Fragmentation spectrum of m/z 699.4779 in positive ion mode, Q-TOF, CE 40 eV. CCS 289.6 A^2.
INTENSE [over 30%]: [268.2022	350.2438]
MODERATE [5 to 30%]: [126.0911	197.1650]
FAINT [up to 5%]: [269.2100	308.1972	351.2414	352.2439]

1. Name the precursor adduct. [2M+H]+
2. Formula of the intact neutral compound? C19H31N3O3
3. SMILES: CC1CC1C(=O)N(C)C1CCCN(C(=O)C2CCC(=O)N2C(C)C)C1
